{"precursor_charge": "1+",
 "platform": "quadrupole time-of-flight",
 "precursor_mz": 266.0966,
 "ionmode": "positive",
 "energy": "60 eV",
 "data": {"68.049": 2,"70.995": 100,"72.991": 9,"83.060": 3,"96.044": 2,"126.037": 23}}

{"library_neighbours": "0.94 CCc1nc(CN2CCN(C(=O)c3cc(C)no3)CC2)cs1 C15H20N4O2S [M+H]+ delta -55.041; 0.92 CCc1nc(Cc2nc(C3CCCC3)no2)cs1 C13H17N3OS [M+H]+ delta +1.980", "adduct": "[M+H]+", "formula": "C12H15N3O2S", "fragments": "126.037 C6H8NS+; 83.060 C4H7N2+", "smiles": "n1oc(Cc2csc(CC)n2)nc1C1CCOC1", "name": "5-[(2-ethyl-1,3-thiazol-4-yl)methyl]-3-(oxolan-3-yl)-1,2,4-oxadiazole"}
